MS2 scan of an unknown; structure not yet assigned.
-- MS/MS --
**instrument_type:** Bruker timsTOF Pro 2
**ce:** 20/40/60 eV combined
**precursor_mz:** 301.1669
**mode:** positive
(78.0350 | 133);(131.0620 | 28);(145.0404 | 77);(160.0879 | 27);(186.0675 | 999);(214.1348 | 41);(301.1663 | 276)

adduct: [M+H]+
neutral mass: 300.1586
precursor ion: C16H21N4O2+
fragments: 186.0675 C10H8N3O+, 145.0404 C8H5N2O+, 78.0350 C5H4N+
formula: C16H20N4O2
rdbe: 9
groups: amide, pyridine, morpholine, pyrazole
smiles: Cc1c(C(=O)N2CCOC(C)(C)C2)cnn1-c1ccccn1
name: 2,2-dimethyl-4-[5-methyl-1-(pyridin-2-yl)-1H-pyrazole-4-carbonyl]morpholine
